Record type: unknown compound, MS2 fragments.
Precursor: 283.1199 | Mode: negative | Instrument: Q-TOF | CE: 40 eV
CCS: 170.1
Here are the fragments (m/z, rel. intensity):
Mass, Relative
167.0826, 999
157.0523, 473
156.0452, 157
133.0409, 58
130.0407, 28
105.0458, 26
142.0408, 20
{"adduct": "[M-H]-", "formula": "C15H16N4O2", "smiles": "CC1(C)CCC(c2nc(-c3nccc4[nH]ccc34)no2)O1"}
